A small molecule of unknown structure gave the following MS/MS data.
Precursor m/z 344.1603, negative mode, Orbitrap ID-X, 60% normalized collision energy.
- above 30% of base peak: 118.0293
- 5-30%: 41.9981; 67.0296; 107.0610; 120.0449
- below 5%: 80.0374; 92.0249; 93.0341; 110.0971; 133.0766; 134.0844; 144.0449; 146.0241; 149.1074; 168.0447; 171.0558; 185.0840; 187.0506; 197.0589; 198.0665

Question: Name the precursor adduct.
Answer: [M-H]-
Question: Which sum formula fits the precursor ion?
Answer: C18H22N3O4-
Question: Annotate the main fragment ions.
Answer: 120.0449 C7H6NO-; 118.0293 C7H4NO-; 107.0610 C6H7N2-; 67.0296 C3H3N2-; 41.9981 CNO-
Question: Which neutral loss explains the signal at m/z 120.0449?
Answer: C11H16N2O3
Question: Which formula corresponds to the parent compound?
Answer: C18H23N3O4
Question: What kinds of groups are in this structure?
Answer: ester; amide; phenol; methoxy; benzene ring; pyrazole
Question: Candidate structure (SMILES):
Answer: CCC(CC)n1nccc1C(=O)NC(C(=O)OC)c1cccc(O)c1
